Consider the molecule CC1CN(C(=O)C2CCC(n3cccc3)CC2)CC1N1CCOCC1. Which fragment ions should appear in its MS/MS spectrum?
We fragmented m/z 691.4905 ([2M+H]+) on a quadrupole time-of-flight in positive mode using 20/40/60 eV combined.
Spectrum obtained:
346.2499 (999, C20H32N3O2+), 279.2082 (127, C16H27N2O2+), 192.1401 (42, C12H18NO+), 176.1082 (98, C11H14NO+), 171.1497 (97, C9H19N2O+), 84.0814 (24, C5H10N+)
CCS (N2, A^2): 257.9
